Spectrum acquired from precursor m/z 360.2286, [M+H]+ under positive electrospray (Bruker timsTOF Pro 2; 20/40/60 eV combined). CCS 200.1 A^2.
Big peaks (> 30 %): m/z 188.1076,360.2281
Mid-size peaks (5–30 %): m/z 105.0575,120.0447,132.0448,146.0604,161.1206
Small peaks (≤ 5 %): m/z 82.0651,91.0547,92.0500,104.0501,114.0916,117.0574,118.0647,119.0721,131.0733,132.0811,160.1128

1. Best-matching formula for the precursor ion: C20H30N3O3+
2. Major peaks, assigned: 188.1076 C12H14NO+; 161.1206 C11H15N+; 132.0448 C8H6NO+
3. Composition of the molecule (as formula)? C20H29N3O3
4. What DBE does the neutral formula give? 8
5. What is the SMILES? C(OC)C1(C(=O)NC)CCCN1C(=O)c1ccc(N2CCCCC2)cc1
